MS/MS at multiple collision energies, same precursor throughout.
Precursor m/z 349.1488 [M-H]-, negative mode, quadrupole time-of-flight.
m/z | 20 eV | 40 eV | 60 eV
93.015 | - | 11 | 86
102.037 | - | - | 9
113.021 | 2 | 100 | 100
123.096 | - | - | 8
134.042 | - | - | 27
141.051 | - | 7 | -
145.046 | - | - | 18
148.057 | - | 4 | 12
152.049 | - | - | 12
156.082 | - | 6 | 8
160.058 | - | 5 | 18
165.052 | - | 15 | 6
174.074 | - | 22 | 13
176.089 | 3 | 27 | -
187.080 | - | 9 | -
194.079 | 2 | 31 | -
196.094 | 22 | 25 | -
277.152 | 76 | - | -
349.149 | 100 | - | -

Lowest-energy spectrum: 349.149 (C17H19F2N4O2-) on top. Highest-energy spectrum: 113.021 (C6H3F2-) on top.
Fragments: 196.094 C11H12F2N-, 194.079 C11H10F2N-, 165.052 C10H7F2-, 148.057 C9H7FN-, 145.046 C10H6F-, 113.021 C6H3F2-, 93.015 C6H2F-
Formula: C17H20F2N4O2
Smiles: O=C(O)Cn1cc(CCN2CCC(c3cccc(F)c3F)CC2)nn1
